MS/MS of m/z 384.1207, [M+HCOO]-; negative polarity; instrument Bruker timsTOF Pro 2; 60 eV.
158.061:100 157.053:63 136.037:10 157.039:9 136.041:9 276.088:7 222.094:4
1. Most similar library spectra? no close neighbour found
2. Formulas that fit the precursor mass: C18H17N3O4 (+1.7 ppm), C17H22ClNO4 (-3.7 ppm), C12H26N3O2PS2 (+6.2 ppm), C9H16F3N9S (+6.9 ppm), C12H22ClN3O6 (+8.2 ppm); 60 CHNOPSFCl formulas within 10 ppm
3. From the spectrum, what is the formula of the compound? C18H17N3O4
4. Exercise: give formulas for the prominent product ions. 158.061 C10H8NO-, 157.053 C10H7NO-, 136.041 C7H6NO2-
5. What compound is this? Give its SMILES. Cc1cc([N+](=O)[O-])ccc1C(=O)NC(C)c1ccc2c(c1)CC(=O)N2
